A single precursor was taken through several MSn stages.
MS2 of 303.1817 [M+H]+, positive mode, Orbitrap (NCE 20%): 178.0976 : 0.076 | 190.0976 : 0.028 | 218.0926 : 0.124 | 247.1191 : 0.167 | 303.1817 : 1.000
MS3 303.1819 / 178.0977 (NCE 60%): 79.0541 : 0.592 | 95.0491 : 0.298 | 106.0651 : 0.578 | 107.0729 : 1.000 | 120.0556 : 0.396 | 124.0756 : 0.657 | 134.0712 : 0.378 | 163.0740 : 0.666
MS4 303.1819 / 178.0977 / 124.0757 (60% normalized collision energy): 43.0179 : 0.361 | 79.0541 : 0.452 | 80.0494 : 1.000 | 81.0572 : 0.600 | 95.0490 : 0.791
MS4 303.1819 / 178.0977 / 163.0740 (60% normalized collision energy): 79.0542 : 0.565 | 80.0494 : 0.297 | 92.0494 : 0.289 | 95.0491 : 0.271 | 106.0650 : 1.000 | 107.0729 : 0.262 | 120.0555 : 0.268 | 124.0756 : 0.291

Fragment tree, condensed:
C16H23N4O2+, minus C7H11NO gives C9H12N3O+, minus C2H2N2 gives C7H10NO+
C16H23N4O2+, minus C7H11NO gives C9H12N3O+, minus CH3 gives C8H9N3O+
Formula: C16H22N4O2
Smiles: Cc1cc(C)c2c(OCC(=O)N3CCC3(C)C)nn(C)c2n1
